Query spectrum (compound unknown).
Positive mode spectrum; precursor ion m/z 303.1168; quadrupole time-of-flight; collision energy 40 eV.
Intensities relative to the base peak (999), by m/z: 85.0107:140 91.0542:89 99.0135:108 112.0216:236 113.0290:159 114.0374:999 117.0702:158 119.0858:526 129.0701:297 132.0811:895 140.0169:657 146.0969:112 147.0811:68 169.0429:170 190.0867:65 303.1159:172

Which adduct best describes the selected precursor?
[M+H]+
Ion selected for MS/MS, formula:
C16H19N2O2S+
Which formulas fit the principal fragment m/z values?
169.0429 C7H9N2OS+, 140.0169 C6H6NOS+, 132.0811 C9H10N+, 129.0701 C10H9+, 119.0858 C9H11+, 114.0374 C5H8NS+, 113.0290 C5H7NS+, 112.0216 C5H6NS+
What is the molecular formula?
C16H18N2O2S
Functional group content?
amide, alcohol, benzene ring, thiazole
Title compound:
[2-(4-ethyl-1,3-thiazole-5-carbonyl)-1,2,3,4-tetrahydroisoquinolin-1-yl]methanol
Write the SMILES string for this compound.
CCc1ncsc1C(=O)N1CCc2ccccc2C1CO
